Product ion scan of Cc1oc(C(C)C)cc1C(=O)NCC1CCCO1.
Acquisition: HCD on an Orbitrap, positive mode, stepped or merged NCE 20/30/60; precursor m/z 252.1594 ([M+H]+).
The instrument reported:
43.0177 34 C2H3O+
79.0539 3 C6H7+
81.0696 10 C6H9+
105.0697 2 C8H9+
109.0646 3 C7H9O+
151.0753 100 C9H11O2+
252.1596 19 C14H22NO3+
